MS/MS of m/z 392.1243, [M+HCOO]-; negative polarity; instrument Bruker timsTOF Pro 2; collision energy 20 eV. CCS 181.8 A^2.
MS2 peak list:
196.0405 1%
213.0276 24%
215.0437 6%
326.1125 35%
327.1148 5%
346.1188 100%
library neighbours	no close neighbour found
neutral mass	347.1257
candidate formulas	C8H17F4N9S (-0.8 ppm), C17H21ClF3NO (-0.8 ppm), C15H17F4N3O2 (+1.2 ppm), C18H22NO4P (-7.3 ppm); 74 CHNOPSFCl formulas within 10 ppm
formula	C15H17F4N3O2
neutral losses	CH2O2 (formic acid from the adduct) to 346.1188
smiles	NC(=O)C1CCCN(C(=O)CNc2cc(C(F)(F)F)ccc2F)C1
